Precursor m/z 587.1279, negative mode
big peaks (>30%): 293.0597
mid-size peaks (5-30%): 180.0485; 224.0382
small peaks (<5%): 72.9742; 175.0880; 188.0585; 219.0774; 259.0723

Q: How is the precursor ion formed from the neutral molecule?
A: [2M-H]-
Q: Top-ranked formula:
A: C13H14N2O4S
Q: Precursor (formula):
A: C26H27N4O8S2-
Q: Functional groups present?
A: carboxylic acid, amide, lactam, thioether, benzene ring
Q: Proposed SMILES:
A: O=C(CN1CSCC1=O)NCc1cccc(C(=O)O)c1
Q: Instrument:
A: Bruker timsTOF Pro 2
Q: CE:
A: 20/40/60 eV combined
Q: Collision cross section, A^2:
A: 248.5
